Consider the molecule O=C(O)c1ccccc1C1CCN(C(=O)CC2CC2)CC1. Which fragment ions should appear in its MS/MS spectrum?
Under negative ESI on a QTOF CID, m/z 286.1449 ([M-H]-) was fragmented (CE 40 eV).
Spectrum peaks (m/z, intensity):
**high (above 30% of base peak)** 124.076
**mid (5-30%)** 81.035, 97.066, 98.061, 160.113, 173.096, 242.153
**low (below 5%)** 117.033
Ion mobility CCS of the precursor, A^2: 177.5
